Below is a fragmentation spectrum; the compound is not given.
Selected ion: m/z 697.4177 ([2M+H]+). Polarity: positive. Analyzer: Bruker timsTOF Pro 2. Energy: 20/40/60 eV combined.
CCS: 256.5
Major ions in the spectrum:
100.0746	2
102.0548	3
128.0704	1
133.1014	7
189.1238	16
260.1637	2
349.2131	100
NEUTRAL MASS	348.2049
FORMULA	C19H28N2O4
RDBE	7
GROUPS	carboxylic acid, amide, tertiary amine, benzene ring, morpholine
SMILES	Cc1cc(C)c(CC(=O)N2CCOC(CN(C)CC(=O)O)C2)c(C)c1
